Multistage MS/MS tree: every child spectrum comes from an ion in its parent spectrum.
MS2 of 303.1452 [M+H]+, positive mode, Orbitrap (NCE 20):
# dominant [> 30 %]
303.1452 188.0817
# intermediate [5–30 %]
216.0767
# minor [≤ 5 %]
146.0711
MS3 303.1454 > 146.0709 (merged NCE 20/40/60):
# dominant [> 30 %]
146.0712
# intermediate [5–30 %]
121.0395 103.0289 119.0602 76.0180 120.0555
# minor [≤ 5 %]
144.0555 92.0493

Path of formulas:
C15H19N4O3+ -(C7H11NO3)-> C8H8N3+
Q: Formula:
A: C15H18N4O3
Q: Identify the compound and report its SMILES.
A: N#Cc1ccnc(N2CCOC(C(=O)N3CCOCC3)C2)c1
